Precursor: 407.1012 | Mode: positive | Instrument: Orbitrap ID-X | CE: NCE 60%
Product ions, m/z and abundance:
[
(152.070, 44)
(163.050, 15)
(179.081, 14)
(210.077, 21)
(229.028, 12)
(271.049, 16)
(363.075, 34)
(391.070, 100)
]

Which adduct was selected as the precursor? [M+H]+
Predicted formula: C20H15ClN6O2
Resolved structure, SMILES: COc1ccc(-c2nc3c4cnn(-c5ccccc5Cl)c4ncn3n2)cc1OC
